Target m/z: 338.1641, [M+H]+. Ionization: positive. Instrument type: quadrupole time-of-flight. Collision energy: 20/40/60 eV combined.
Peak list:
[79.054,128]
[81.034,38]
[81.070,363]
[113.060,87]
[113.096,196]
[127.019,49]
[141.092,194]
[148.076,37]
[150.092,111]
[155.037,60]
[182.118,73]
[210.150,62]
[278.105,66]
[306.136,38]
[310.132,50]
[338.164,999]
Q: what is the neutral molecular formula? C17H24ClN3O2. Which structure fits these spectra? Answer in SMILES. COCCC1(C(=O)N2CCN(c3ccncc3Cl)CC2)CCC1.
